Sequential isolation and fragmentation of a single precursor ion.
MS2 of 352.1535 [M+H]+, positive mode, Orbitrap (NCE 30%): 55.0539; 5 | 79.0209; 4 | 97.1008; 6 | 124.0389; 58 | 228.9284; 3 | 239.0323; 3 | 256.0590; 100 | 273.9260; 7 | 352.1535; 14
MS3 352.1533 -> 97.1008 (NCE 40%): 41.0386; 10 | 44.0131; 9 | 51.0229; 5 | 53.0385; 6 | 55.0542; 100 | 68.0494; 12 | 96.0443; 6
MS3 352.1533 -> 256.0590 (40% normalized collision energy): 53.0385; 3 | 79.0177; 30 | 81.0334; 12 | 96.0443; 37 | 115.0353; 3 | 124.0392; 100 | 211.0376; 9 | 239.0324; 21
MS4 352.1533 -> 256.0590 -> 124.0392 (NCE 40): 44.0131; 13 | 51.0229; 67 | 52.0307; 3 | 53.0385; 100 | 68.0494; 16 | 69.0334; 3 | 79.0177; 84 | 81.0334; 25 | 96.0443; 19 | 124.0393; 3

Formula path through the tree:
C16H22F4NO3+ -(C9H9F4NO3)-> C7H13+
C16H22F4NO3+ -(C7H12)-> C9H10F4NO3+ -(C3H4F4O)-> C6H6NO2+
- Formula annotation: C16H21F4NO3
- Connectivity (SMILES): C(F)(F)C(F)(F)COCc1ccc(C(=O)NC2CCCCCC2)o1
